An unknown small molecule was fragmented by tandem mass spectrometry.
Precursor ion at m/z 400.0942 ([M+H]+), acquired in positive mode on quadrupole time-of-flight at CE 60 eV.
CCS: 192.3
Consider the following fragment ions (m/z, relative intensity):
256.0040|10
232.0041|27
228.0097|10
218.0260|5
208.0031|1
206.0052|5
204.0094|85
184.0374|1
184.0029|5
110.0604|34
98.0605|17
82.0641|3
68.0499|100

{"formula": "C17H16F3N3O3S", "smiles": "Cc1noc(C)c1CNC(=O)CC1Sc2ccc(C(F)(F)F)cc2NC1=O"}
